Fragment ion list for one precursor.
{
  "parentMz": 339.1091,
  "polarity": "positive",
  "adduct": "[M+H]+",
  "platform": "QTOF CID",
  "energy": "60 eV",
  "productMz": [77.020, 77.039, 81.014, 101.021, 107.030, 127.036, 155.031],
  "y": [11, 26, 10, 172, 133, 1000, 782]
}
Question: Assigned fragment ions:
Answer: 155.031 C8H5F2O+, 127.036 C7H5F2+
Question: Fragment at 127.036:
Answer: C7H5F2+
Question: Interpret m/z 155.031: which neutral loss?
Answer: C7H12N4S
Question: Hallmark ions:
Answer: 77.039 = phenyl
Question: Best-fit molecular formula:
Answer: C15H16F2N4OS
Question: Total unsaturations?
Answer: 9
Question: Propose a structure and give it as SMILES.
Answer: Cc1nsc(N2CCN(C(=O)c3cc(F)c(C)cc3F)CC2)n1
Question: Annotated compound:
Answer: 1-(2,5-difluoro-4-methylbenzoyl)-4-(3-methyl-1,2,4-thiadiazol-5-yl)piperazine
